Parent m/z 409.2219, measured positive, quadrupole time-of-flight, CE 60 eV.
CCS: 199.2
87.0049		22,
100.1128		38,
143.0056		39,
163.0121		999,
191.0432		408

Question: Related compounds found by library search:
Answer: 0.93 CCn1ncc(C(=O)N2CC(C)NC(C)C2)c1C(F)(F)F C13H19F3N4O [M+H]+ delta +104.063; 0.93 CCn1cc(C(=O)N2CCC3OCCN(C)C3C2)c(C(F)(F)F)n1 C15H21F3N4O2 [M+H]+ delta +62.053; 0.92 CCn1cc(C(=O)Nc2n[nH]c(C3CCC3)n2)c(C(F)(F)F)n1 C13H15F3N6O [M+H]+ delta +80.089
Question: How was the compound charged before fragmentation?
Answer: [M+H]+
Question: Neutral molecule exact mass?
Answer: 408.2137
Question: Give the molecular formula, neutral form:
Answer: C21H27F3N4O
Question: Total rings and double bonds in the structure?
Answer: 9
Question: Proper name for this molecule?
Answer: 1-ethyl-N-[2-(4-methylpiperidin-1-yl)-2-phenylethyl]-3-(trifluoromethyl)-1H-pyrazole-4-carboxamide
Question: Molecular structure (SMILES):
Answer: c1(C(=O)NCC(c2ccccc2)N2CCC(C)CC2)cn(CC)nc1C(F)(F)F
